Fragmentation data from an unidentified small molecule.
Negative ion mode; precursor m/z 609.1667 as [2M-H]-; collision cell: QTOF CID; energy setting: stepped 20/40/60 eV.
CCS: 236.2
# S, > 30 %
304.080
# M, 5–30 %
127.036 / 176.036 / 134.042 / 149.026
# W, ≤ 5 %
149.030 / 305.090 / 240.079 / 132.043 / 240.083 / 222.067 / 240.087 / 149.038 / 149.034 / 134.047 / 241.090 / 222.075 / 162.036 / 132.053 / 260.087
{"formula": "C16H13F2NO3", "smiles": "O=C(Cc1cc(F)ccc1F)NCc1cccc(C(=O)O)c1"}
